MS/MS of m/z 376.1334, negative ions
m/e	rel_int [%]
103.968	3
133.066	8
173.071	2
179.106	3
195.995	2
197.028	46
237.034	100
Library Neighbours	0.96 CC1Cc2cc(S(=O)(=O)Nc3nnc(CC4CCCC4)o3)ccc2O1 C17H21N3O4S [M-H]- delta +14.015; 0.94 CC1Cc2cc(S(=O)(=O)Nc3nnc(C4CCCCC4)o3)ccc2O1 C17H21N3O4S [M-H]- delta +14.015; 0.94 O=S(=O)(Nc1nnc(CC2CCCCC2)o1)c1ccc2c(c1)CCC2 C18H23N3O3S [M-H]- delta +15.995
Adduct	[M-H]-
Formula	C18H23N3O4S
Smiles	CC1Cc2cc(S(=O)(=O)Nc3nnc(CC4CCCCC4)o3)ccc2O1
Name	N-[5-(cyclohexylmethyl)-1,3,4-oxadiazol-2-yl]-2-methyl-2,3-dihydro-1-benzofuran-5-sulfonamide
Instrument	Bruker timsTOF Pro 2
Collision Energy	40 eV
Ccs	194.3
